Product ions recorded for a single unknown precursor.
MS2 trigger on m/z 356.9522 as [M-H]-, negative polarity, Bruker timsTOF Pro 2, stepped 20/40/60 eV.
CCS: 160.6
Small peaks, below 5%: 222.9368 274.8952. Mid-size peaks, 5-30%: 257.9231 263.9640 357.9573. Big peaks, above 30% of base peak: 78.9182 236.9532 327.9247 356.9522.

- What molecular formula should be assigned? C10H10BrF3N2O2S
- What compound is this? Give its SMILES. O=S(=O)(NC1CNC1)c1ccc(Br)cc1C(F)(F)F
- Putative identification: N-(azetidin-3-yl)-4-bromo-2-(trifluoromethyl)benzene-1-sulfonamide
